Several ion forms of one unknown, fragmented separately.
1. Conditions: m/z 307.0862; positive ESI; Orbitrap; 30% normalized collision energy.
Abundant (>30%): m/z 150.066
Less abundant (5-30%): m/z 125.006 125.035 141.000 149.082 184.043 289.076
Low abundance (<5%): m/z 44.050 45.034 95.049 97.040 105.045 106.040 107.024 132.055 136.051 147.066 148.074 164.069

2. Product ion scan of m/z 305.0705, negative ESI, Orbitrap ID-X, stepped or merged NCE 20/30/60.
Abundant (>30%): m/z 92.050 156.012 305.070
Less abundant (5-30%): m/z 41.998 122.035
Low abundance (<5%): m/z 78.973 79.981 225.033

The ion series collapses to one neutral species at 306.0789 from 307.0862 as [M+H]+, 306.0778 from 305.0705 as [M-H]-.
Q: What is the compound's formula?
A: C13H14N4O3S
Q: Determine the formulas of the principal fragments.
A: from the [M+H]+ precursor, 289.076 C13H13N4O2S+, 184.043 C8H10NO2S+, 150.066 C7H8N3O+, 149.082 C7H9N4+, 141.000 C6H5O2S+
Q: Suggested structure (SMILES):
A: n1ccnc(C(=O)NCCNS(=O)(=O)c2ccccc2)c1
